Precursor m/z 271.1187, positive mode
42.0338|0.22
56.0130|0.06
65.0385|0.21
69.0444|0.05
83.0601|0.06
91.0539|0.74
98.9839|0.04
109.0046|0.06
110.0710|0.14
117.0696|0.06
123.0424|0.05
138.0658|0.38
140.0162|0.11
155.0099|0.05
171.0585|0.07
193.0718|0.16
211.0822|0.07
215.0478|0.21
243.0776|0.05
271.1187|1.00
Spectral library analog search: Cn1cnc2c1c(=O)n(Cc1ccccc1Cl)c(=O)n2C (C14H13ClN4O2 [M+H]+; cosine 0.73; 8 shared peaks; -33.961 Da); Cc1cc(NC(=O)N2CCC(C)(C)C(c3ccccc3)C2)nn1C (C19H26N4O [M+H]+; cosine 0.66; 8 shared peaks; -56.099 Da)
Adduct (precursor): [M+H]+
Formulas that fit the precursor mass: C14H22OS2 (+0.8 ppm), C14H14N4O2 (-0.9 ppm), C11H18ClF3N2 (+1.3 ppm); 12 CHNOPSFCl formulas within 5 ppm
Formula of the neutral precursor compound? C14H14N4O2
Neutral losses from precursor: C6H6 (benzene) to 193.0718
What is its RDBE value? 10
Functional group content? benzene ring; imidazole; pyrimidine
Annotation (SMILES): Cn1cnc2c1c(=O)n(Cc1ccccc1)c(=O)n2C
State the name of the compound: 1-Benzyltheobromine
MS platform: Orbitrap ID-X, MSn scans merged into one pseudo-MS2
Which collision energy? merged NCE 20/30/40/60
